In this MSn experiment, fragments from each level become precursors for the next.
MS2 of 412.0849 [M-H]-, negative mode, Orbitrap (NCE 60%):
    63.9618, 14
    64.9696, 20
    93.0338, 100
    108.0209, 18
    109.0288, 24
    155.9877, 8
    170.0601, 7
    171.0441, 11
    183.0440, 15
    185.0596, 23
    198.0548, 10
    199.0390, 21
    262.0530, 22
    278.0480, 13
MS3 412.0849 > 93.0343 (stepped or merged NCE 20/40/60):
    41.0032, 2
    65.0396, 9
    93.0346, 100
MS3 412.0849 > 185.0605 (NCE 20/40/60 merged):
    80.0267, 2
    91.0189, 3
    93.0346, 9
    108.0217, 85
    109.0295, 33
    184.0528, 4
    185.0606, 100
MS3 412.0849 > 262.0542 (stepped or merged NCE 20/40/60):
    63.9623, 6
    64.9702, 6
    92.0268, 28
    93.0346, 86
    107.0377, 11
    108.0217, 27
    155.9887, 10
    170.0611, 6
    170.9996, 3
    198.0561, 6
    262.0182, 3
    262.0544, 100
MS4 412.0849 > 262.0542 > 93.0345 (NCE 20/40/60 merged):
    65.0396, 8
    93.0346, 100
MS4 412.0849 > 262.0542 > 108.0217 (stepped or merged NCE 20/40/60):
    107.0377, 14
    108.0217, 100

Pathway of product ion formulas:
C21H18NO6S- -(C15H13NO5S)-> C6H5O-
C21H18NO6S- -(C9H9NO4S)-> C12H9O2-
C21H18NO6S- -(C8H6O3)-> C13H12NO3S- -(C7H7NO2S)-> C6H5O-
C21H18NO6S- -(C8H6O3)-> C13H12NO3S- -(C7H8NOS)-> C6H4O2-
Which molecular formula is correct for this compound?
C21H19NO6S
SMILES:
COc1ccccc1Oc1ccc(S(=O)(=O)NCc2ccc(C(=O)O)cc2)cc1
